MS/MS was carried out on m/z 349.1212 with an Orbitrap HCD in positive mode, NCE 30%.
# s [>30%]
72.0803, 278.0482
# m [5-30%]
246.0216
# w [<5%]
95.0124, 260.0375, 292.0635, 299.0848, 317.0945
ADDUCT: [M+H]+
FORMULA: C17H20N2O4S
RDBE: 9
GROUPS: ester, amide, methoxy, tertiary amine, furan, thiophene
SMILES: COC(=O)c1c(NC(=O)c2ccco2)sc2c1CCN(C(C)C)C2
